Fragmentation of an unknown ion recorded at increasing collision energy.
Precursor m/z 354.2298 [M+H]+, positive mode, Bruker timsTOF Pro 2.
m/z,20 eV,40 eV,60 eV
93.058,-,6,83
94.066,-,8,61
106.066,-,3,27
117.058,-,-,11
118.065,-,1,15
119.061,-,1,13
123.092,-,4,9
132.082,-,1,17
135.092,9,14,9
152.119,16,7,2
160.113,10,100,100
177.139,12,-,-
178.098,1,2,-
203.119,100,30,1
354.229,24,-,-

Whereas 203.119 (C12H15N2O+) is the most intense fragment under gentle conditions, 160.113 (C11H14N+) prevails under harsh ones.
1. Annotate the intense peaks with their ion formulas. 203.119 C12H15N2O+; 177.139 C11H17N2+; 160.113 C11H14N+; 152.119 C8H14N3+; 135.092 C8H11N2+; 132.082 C9H10N+; 119.061 C7H7N2+; 118.065 C8H8N+
2. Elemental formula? C20H27N5O
3. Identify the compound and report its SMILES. Cn1ncc(C2CC2)c1CNC(=O)NC1CCCC1Cc1ccccn1
